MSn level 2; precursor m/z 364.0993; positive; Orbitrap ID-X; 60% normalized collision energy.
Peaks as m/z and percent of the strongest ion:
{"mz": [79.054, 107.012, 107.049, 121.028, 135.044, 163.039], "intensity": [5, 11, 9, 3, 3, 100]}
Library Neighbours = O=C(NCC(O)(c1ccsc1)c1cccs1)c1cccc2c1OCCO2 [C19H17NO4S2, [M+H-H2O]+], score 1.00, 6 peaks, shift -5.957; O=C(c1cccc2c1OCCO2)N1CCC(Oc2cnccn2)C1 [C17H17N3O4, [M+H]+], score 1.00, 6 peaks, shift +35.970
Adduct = [M+H-H2O]+
Neutral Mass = 381.1035
Formula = C21H19NO4S
Smiles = O=C(NCC(O)c1ccc(-c2cccs2)cc1)c1cccc2c1OCCO2
